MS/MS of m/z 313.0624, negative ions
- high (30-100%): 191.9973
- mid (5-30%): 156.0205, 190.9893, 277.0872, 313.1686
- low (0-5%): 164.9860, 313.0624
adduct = [M+Cl]-
candidate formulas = C12H15N4O2P (-0.9 ppm), C13H15ClN4O (-1.6 ppm), C6H14F4N6S (-2.4 ppm); 19 CHNOPSFCl formulas within 5 ppm
formula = C13H15ClN4O
neutral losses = ClH (hydrogen chloride) to 277.0872
smiles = CN(CC1CC1)C(=O)Nc1ccc(Cl)c2cn[nH]c12
instrument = Orbitrap ID-X
collision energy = NCE 15/20/60 merged
